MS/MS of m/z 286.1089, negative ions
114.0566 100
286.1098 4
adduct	[M-H]-
candidate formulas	C16H17NO4 (+1.5 ppm), C9H14F5N5 (-2.6 ppm), C9H14FN7O3 (+6.8 ppm), C16H18ClN3 (-9.6 ppm); 31 CHNOPSFCl formulas within 10 ppm
formula	C16H17NO4
fragments	114.0566 C5H8NO2-
smiles	Cc1ccc2c(CC(=O)N3CCCC3C(=O)O)coc2c1
name	1-[2-(6-methyl-1-benzofuran-3-yl)acetyl]pyrrolidine-2-carboxylic acid
instrument	Bruker timsTOF Pro 2
collision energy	stepped 20/40/60 eV
ccs	172.3
